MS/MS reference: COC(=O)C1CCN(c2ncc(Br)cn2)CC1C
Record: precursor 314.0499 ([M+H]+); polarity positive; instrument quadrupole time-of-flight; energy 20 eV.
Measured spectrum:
strong (>30%): 314.050 [C12H17BrN3O2+] 254.029 [C10H13BrN3+] 282.024 [C11H13BrN3O+]
medium (5-30%): 185.966 [C5H5BrN3+]
Ion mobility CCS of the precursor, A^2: 162.3
